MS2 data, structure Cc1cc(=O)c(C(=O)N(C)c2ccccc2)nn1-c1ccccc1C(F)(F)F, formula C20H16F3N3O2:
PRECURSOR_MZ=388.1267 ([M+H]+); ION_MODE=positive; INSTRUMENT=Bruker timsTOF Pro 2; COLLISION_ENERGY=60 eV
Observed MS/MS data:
big peaks (30-100%): 155.0609 / 178.0472 / 184.0392 / 205.0579 / 253.0589. mid-size peaks (5-30%): 127.0360 / 129.0580 / 134.0407 / 145.0265 / 156.0686 / 158.0409 / 164.0313 / 185.0488 / 186.0542 / 190.0348 / 204.0501.
CCS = 173.1
